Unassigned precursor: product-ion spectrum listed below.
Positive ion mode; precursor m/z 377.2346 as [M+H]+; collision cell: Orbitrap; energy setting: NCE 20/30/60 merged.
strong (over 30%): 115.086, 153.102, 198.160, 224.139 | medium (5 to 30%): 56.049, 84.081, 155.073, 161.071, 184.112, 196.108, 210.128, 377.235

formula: C20H29FN4O2
smiles: C(C)(Cc1ccccc1F)NC(=O)N1CCC(N2CCN(CC)C2=O)CC1
